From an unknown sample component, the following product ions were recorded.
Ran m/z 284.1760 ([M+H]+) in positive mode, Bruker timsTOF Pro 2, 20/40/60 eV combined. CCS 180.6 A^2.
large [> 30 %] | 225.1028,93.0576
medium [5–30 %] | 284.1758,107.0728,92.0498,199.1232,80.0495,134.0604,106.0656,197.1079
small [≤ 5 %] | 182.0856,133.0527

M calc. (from [M+H]+): 284.1760 - 1.0073 = 283.1687 Da
The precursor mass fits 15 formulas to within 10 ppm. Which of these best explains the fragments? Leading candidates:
C9H23ClFN7 -0.1 ppm, 78%
C17H21N3O +0.9 ppm, 100%
C7H19F2N9O +2.3 ppm, 85%
C15H26NO2P -4.9 ppm, 93%
C10H18FN9 +6.4 ppm, 95%
Fragments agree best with C17H21N3O, which has 9 rings plus double bonds and a +0.9 ppm error.
With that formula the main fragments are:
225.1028 C14H13N2O+, loss of C3H9N
199.1232 C13H15N2+, loss of C4H7NO
134.0604 C8H8NO+, loss of C9H14N2
107.0728 C7H9N+, loss of C10H13N2O
93.0576 C6H7N+, loss of C11H15N2O
92.0498 C6H6N+, loss of C11H16N2O
80.0495 C5H6N+, loss of C12H16N2O
These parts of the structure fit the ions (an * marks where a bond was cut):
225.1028 *C(=O)c1ccc(NCc2ccncc2)cc1C
199.1232 *c1ccc(NCc2ccncc2)cc1C
107.0728 *Nc1ccc(*)c(C)c1
93.0576 *Cc1ccncc1
In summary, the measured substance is Cc1cc(NCc2ccncc2)ccc1C(=O)NC(C)C, of composition C17H21N3O.
